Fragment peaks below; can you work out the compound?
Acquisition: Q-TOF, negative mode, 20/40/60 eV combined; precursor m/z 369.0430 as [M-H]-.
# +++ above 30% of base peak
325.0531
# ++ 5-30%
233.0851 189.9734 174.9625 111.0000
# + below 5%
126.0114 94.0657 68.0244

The [M-H]- assignment implies a neutral mass of 369.0430 + 1.0073 = 370.0503 Da.
Of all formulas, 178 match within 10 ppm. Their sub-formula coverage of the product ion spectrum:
C14H15ClN4O4S +0.1 ppm, 100%
C11H9F2N8O3P -0.1 ppm, 100%
C13H15N4O5PS +0.5 ppm, 100%
C11H17F2N4O2PS2 +1.1 ppm, 100%
C12H11FN6O5S +1.9 ppm, 100%
Fragment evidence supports C14H15ClN4O4S and C11H9F2N8O3P equally; accepted formula C14H15ClN4O4S at +0.1 ppm with RDBE 9.
With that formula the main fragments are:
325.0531 C13H14ClN4O2S-, loss of carbon dioxide (CO2)
189.9734 C6H5ClNO2S-, loss of C8H9N3O2
174.9625 C6H4ClO2S-, loss of C8H10N4O2
111.0000 C6H4Cl-, loss of C8H10N4O4S
The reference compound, O=C(O)c1ccc(Cl)cc1S(=O)(=O)N1CCCC(n2ccnn2)C1, has the formula C14H15ClN4O4S.
